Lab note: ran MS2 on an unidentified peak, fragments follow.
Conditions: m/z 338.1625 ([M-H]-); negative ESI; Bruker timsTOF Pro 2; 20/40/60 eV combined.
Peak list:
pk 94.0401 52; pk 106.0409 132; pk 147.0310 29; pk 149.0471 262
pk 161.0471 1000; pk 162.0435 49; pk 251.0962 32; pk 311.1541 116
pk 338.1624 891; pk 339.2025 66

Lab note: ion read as [M-H]-, so M = 338.1625 + 1.0073 = 339.1698 Da.
formula_candidates=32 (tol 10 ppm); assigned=C18H21N5O2; error=+0.7 ppm; rdbe=11
Which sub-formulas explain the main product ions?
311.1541 C17H19N4O2-, loss of hydrogen cyanide (CHN)
251.0962 C14H11N4O-, loss of morpholine (C4H9NO)
161.0471 C7H5N4O-, loss of C11H15NO
149.0471 C6H5N4O-, loss of C12H15NO
106.0409 C5H4N3-, loss of C13H16N2O2
94.0401 C4H4N3-, loss of C14H16N2O2
Fragment-to-structure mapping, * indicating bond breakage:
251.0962 *C(CNc1ncnc2onc(C)c12)c1ccccc1
161.0471 *CNc1ncnc2onc(C)c12
149.0471 *Nc1ncnc2onc(C)c12
The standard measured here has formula C18H21N5O2 and structure N1(C(CNc2ncnc3onc(C)c23)c2ccccc2)CCOCC1.
